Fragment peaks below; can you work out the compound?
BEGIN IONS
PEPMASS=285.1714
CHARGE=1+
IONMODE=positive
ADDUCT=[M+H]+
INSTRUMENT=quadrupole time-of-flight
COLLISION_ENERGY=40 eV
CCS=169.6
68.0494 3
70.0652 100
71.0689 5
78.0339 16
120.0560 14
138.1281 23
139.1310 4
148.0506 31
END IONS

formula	C16H20N4O
name	2-[5-(1-cyclopentylpyrrolidin-2-yl)-1,2,4-oxadiazol-3-yl]pyridine
smiles	c1ccc(-c2noc(C3CCCN3C3CCCC3)n2)nc1
